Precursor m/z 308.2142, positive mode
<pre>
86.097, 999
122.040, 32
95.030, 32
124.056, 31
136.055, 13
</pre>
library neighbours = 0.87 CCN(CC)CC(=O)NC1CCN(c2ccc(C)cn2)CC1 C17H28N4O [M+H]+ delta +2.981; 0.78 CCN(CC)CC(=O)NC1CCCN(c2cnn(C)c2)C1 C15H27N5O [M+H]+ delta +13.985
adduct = [M+H]+
neutral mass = 307.2060
formula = C17H26FN3O
smiles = CCN(CC)CC(=O)NC1CCN(c2cccc(F)c2)CC1
instrument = Bruker timsTOF Pro 2
collision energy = 60 eV
ccs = 181.0
